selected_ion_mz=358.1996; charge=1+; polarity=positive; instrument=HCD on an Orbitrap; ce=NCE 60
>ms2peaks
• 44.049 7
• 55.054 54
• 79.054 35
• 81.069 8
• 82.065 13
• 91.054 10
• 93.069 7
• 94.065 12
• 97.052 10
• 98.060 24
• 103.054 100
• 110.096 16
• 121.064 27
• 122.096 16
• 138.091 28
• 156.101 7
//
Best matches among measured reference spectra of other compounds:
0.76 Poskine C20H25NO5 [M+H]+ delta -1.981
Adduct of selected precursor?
[M]+
Composition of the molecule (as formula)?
C21H28NO4+
Top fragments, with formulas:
138.091 C8H12NO+, 122.096 C8H12N+, 121.064 C8H9O+, 110.096 C7H12N+, 103.054 C8H7+, 98.060 C5H8NO+, 79.054 C6H7+, 55.054 C4H7+
The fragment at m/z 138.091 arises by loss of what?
C13H16O3
Identify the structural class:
Hydroxy acids and derivatives / Beta hydroxy acids and derivatives
Anyone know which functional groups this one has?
ester, alcohol, quaternary ammonium, benzene ring, piperidine, morpholine, pyrrolidine
Please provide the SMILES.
C[N+]1(CC2CC2)C2CC(OC(=O)C(CO)c3ccccc3)CC1C1OC12
Compound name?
cimetropium
